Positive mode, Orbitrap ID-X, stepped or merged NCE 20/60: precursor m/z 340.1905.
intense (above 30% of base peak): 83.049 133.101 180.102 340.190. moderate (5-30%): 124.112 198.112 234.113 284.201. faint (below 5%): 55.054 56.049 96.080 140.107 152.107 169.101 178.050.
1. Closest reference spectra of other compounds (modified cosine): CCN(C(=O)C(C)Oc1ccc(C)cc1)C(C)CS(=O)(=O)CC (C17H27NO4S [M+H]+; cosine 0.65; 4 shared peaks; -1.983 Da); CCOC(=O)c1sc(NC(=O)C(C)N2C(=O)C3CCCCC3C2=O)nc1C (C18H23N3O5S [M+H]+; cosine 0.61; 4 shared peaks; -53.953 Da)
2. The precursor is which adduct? [M+H]+
3. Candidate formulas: C21H25NO3 (-0.6 ppm), C14H25N7OS (-2.7 ppm), C16H25F4NO2 (+3.2 ppm), C18H26FNO4 (-4.0 ppm); 16 CHNOPSFCl formulas within 5 ppm
4. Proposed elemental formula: C21H25NO3
5. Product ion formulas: 284.201 C19H26NO+, 180.102 C10H14NO2+, 152.107 C9H14NO+, 83.049 C5H7O+, 55.054 C4H7+
6. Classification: Phenylquinolines
7. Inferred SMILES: CC1(C)CC(=O)c2c(O)c(-c3c(C)cc(C)cc3C)c(=O)n(C)c2C1
